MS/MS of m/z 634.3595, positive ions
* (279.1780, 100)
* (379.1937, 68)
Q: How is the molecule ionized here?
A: [M+NH4]+
Q: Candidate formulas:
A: C35H52O5S2 (+0.1 ppm), C30H53ClF4N2S2 (-2.9 ppm), C30H45ClF4N6O (-3.7 ppm), C35H49FO6S (+3.7 ppm), C31H48N6O3S2 (+4.5 ppm); 211 CHNOPSFCl formulas within 5 ppm
Q: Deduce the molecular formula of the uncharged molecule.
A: C35H52O5S2
Q: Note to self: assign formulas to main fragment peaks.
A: 379.1937 C21H31O4S+, 279.1780 C17H27OS+
Q: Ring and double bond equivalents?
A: 10
Q: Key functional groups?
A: carboxylic acid; ester; phenol; thioether; benzene ring
Q: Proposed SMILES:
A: CC(C)(Sc1cc(C(C)(C)C)c(O)c(C(C)(C)C)c1)Sc1cc(C(C)(C)C)c(OC(=O)CCC(=O)O)c(C(C)(C)C)c1
Q: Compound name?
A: Succinobucol
Q: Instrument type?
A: Orbitrap ID-X
Q: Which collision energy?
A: NCE 15
